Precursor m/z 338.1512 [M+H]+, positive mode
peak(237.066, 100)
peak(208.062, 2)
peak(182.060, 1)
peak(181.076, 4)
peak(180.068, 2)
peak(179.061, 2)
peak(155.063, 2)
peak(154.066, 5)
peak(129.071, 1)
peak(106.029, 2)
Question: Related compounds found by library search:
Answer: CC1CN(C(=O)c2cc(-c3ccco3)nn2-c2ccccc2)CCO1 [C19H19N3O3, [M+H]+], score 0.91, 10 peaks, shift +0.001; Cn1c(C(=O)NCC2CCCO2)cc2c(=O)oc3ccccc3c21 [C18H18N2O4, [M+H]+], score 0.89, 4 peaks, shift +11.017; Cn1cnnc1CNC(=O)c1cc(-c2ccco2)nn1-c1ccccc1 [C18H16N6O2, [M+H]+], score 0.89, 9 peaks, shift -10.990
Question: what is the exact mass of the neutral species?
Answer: 337.1426
Question: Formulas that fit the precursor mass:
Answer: C12H24F4NO3P (+2.8 ppm), C17H16FN7 (-3.6 ppm), C19H19N3O3 (+3.8 ppm), C16H23N3O3S (-6.2 ppm), C16H21ClFN5 (-9.0 ppm); 47 CHNOPSFCl formulas within 10 ppm
Question: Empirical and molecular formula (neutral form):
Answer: C19H19N3O3
Question: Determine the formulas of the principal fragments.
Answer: 237.066 C14H9N2O2+; 181.076 C12H9N2+
Question: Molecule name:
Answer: 4-[3-(furan-2-yl)-1-phenyl-1H-pyrazole-5-carbonyl]-1,4-oxazepane
Question: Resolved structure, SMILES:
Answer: O=C(c1cc(-c2ccco2)nn1-c1ccccc1)N1CCCOCC1
Question: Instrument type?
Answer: Bruker timsTOF Pro 2
Question: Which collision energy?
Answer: 40 eV
Question: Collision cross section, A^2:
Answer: 261.4
